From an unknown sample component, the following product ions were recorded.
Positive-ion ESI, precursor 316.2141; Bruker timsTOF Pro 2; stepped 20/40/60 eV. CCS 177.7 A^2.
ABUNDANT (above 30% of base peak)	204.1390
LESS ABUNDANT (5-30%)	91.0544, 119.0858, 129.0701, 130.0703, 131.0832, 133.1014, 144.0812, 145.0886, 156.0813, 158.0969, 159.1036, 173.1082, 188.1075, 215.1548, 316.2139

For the [M+H]+ case the neutral comes to 316.2141 - 1.0073 = 315.2068 Da.
Within 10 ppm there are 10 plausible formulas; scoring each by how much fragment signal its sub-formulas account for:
C14H26FN5O2 -0.7 ppm, 21%
C15H30N3O2P -2.3 ppm, 16%
C17H25N5O +2.9 ppm, 88%
C14H29N5OS -7.8 ppm, 12%
Best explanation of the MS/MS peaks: C17H25N5O (+2.9 ppm, RDBE 8).
How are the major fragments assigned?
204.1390 C13H18NO+, loss of C4H8N4
159.1036 C11H13N+, loss of C6H13N4O
158.0969 C11H12N+, loss of C6H14N4O
145.0886 C10H11N+, loss of C7H15N4O
144.0812 C10H10N+, loss of C7H16N4O
133.1014 C10H13+, loss of C7H13N5O
119.0858 C9H11+, loss of C8H15N5O
Everything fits c1(C2CN(Cc3nnnn3CCC)CCO2)ccc(C)cc1C, a C17H25N5O molecule.
